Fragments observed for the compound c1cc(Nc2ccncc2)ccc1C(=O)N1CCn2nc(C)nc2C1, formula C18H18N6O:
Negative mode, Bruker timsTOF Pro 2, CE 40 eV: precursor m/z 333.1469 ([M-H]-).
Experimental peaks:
137.0834 37; 168.0694 100; 168.0822 21; 194.0729 10; 238.0955 20; 333.1444 59
Collision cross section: 215.8
